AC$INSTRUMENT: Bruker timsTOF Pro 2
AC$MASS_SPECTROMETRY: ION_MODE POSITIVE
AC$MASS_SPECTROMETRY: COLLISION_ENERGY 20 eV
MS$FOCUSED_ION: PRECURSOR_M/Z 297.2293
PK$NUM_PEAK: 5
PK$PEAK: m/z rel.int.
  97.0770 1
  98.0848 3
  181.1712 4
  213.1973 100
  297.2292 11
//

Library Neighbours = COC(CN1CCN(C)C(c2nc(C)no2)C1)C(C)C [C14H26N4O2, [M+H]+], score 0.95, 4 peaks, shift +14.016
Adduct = [M+H]+
Formula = C15H28N4O2
Smiles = COC(CC(C)C)CN1CCN(C)C(c2nc(C)no2)C1
